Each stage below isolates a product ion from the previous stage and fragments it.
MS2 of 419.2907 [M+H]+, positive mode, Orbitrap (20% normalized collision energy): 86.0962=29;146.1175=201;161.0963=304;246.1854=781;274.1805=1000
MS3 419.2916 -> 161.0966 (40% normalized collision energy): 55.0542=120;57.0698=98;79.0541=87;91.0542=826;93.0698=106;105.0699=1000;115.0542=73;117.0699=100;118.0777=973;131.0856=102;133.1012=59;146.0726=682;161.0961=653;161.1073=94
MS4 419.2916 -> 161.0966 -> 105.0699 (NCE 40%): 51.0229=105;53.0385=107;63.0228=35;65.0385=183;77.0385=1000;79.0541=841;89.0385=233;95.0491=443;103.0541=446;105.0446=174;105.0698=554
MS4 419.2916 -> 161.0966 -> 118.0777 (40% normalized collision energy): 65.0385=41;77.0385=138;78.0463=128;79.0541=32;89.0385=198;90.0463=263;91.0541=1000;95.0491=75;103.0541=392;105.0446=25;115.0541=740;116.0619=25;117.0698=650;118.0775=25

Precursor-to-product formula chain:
C24H39N2O4+ -(C13H26N2O3)-> C11H13O+ -(C3H4O)-> C8H9+
C24H39N2O4+ -(C13H26N2O3)-> C11H13O+ -(C2H3O)-> C9H10+
Which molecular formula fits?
C24H38N2O4
Give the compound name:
methyl N-((4-tert-butylphenyl)carbonyl)leucylleucinate
2D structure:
COC(=O)C(CC(C)C)NC(=O)C(CC(C)C)NC(=O)c1ccc(C(C)(C)C)cc1
